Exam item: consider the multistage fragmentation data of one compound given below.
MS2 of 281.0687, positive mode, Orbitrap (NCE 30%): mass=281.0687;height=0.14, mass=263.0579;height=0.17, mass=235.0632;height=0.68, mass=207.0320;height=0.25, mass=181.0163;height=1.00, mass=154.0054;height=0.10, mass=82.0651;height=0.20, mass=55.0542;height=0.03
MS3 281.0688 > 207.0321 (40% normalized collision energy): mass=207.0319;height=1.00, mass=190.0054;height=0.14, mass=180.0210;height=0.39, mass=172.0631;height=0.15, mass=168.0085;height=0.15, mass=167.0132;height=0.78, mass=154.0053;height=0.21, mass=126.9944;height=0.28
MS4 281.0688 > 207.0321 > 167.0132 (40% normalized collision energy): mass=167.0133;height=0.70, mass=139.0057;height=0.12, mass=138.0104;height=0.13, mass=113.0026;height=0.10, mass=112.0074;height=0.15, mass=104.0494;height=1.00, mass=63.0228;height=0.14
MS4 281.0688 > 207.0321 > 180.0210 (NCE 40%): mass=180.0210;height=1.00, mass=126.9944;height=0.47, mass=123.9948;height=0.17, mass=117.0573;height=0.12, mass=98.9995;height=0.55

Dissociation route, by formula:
C13H14ClN2O3+ -(C3H6O2)-> C10H8ClN2O+ -(C2H2N)-> C8H6ClNO+
C13H14ClN2O3+ -(C3H6O2)-> C10H8ClN2O+ -(CHN)-> C9H7ClNO+
Q: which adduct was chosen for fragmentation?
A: [M+H]+
Q: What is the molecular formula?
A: C13H13ClN2O3
Q: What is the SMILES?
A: O=C(O)C1CCN(c2noc3ccc(Cl)cc23)CC1
